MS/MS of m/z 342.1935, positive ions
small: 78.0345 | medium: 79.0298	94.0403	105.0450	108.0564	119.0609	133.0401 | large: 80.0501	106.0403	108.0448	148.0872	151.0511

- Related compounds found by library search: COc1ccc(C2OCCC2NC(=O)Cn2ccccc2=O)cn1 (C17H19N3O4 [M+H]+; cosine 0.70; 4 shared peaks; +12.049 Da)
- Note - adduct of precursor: [M+H]+
- Neutral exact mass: 341.1852
- Possible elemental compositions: C18H23N5O2 (+3.1 ppm), C14H28FNO7 (+3.6 ppm), C17H27NO6 (+7.0 ppm); 30 CHNOPSFCl formulas within 10 ppm
- From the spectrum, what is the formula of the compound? C18H23N5O2
- What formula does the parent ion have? C18H24N5O2+
- Main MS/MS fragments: 148.0872 C8H10N3+, 108.0448 C6H6NO+, 106.0403 C5H4N3+
- Assigned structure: c1(CNC(=O)c2ccnc(N3CCCC3)n2)ccc(OCCC)nc1
- Instrument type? Bruker timsTOF Pro 2
- CE: 60 eV
- Collision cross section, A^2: 196.1
